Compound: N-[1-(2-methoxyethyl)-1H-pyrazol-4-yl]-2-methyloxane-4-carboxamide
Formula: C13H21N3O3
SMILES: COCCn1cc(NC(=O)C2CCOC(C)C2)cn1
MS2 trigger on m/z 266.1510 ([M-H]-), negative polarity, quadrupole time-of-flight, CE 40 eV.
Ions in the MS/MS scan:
81.0316[7]; 81.0334[8] [C5H5O-]; 94.0423[7] [C4H4N3-]; 94.0688[7]; 108.0201[100] [C4H2N3O-]; 109.0408[4] [C5H5N2O-]; 132.0565[4] [C7H6N3-]; 135.0624[6]; 136.0540[5]; 140.0833[10] [C6H10N3O-]; 147.0814[5]; 222.1245[6] [C11H16N3O2-]; 266.1494[6] [C13H20N3O3-]
CCS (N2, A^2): 169.9
